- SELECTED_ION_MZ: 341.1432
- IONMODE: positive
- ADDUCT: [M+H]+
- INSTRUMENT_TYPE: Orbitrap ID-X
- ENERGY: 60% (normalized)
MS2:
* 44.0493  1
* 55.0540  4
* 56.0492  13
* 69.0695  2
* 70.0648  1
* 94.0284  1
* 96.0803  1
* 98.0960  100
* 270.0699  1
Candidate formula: C18H20N4OS. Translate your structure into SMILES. c1ccc(-n2c(SCCN3CCCC3)nnc2-c2ccco2)cc1.
